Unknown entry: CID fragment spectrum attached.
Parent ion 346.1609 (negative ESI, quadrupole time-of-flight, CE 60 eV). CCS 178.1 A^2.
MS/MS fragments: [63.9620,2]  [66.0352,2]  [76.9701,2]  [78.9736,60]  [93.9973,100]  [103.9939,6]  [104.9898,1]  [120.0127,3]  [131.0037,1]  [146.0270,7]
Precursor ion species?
[M-H]-
exact_mass_neutral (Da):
347.1679
Precursor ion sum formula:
C15H25FN3O3S-
Which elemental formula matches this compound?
C15H26FN3O3S
rdbe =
4
Write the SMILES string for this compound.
CS(=O)(=O)NC1CC(NC(=O)N2C3CCC2CC(CCF)C3)C1
